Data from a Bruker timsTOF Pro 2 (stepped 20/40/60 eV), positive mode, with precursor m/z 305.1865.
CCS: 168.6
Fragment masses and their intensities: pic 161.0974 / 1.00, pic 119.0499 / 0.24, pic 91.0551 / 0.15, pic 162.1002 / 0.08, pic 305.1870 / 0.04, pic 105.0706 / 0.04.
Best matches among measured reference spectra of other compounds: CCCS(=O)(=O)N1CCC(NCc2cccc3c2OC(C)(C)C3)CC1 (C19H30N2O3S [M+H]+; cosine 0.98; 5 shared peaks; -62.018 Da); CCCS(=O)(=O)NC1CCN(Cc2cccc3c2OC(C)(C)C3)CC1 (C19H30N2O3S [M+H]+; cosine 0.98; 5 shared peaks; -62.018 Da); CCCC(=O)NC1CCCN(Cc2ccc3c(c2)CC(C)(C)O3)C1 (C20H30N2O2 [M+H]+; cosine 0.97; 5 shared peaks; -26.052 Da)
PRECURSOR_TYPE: [M+H]+
Theoretical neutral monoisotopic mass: 304.1787
Which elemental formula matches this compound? C17H24N2O3
Identify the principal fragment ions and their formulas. 161.0974 C11H13O+; 119.0499 C8H7O+; 91.0551 C7H7+
Loss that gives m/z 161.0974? C6H12N2O2
In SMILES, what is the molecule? CC1OCCN(Cc2cccc3c2OC(C)(C)C3)C1C(N)=O
